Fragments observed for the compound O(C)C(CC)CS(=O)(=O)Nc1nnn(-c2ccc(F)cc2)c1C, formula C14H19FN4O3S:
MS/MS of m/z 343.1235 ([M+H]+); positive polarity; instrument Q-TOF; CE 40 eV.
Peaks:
Abundant [> 30 %]	136.057; 193.089
Less abundant [5–30 %]	163.067; 164.075; 122.041; 192.081; 123.049; 150.058
Collision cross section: 177.0
